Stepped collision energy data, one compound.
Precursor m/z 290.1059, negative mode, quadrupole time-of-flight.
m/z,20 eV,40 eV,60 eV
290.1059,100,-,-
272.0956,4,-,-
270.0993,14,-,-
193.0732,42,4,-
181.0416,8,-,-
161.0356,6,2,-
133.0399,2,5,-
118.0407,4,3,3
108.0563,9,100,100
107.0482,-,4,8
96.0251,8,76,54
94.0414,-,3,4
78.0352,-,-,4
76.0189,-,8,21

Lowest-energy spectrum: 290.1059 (C13H13FN5O2-) on top. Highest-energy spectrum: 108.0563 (C5H6N3-) on top.
Adduct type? [M-H]-. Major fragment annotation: 270.0993 C13H12N5O2-, 193.0732 C8H9N4O2-, 108.0563 C5H6N3-, 96.0251 C5H3FN-, 76.0189 C5H2N-. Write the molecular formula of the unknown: C13H14FN5O2. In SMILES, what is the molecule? C(=O)(NCC1CCC(c2ncn[nH]2)O1)c1ccncc1F.
